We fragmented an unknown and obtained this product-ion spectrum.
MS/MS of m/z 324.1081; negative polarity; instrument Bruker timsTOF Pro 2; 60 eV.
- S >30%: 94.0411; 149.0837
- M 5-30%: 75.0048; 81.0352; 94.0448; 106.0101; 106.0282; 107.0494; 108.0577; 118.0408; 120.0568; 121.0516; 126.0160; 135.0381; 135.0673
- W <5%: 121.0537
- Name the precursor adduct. [M-H]-
- What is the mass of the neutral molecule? 325.1150
- Formula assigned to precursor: C14H13F3N5O-
- Fragment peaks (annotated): 149.0837 C7H9N4-; 126.0160 C6H2F2N-; 120.0568 C6H6N3-; 106.0101 C6HFN-; 94.0411 C4H4N3-
- What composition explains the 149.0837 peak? C7H9N4-
- Precursor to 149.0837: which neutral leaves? C7H4F3NO
- what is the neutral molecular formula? C14H14F3N5O
- Unsaturation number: 9
- What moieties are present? amide, pyridine, piperidine, trifluoromethyl
- In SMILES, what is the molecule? O=C(c1ncccc1C(F)(F)F)N1CCCC(c2nnc[nH]2)C1
- What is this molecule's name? 2-[3-(4H-1,2,4-triazol-3-yl)piperidine-1-carbonyl]-3-(trifluoromethyl)pyridine
